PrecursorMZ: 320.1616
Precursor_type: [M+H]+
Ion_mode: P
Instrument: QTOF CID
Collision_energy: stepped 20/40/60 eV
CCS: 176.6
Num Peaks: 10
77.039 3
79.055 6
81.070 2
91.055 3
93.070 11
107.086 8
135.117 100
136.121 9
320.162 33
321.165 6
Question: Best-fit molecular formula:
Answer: C16H21N3O4
Question: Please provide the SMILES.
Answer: COc1c(C(=O)NC2C3CC4CC(C3)CC2C4)[nH]c(=O)[nH]c1=O
